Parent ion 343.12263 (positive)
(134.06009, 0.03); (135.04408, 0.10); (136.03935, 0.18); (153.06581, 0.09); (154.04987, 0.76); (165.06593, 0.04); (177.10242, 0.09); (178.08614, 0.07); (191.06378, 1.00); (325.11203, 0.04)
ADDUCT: [M+H]+
FORMULA: C17H18N4O2S
FRAGMENTS: 325.11203 C17H17N4OS+, 191.06378 C10H11N2S+, 165.06593 C8H9N2O2+, 153.06581 C7H9N2O2+, 136.03935 C7H6NO2+
NEUTRAL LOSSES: H2O (water) to 325.11203
GROUPS: amide; pyridine; thiophene; pyrazole
SMILES: Cn1cc(-c2ccc(CCNC(=O)c3cccn(C)c3=O)s2)cn1
INSTRUMENT: Orbitrap ID-X
COLLISION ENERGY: NCE 30%
